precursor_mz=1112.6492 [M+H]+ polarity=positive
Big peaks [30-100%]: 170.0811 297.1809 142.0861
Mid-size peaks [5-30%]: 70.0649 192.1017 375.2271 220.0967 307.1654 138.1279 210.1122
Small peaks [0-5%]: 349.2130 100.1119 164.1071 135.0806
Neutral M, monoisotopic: 1111.6417
Neutral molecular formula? C57H89N7O15
Q: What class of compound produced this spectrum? Organic acids and derivatives / Peptidomimetics
Give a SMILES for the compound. CCC(C)C1NC(=O)C(NC(=O)C(CC(C)C)N(C)C(=O)C2CCCN2C(=O)C(C)O)C(C)OC(=O)C(Cc2ccc(OC)cc2)N(C)C(=O)C2CCCN2C(=O)C(CC(C)C)NC(=O)C(C)C(=O)C(C(C)C)OC(=O)CC1O
What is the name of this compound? Didemnin B
Instrument: Orbitrap ID-X
Collision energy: 30% (normalized)
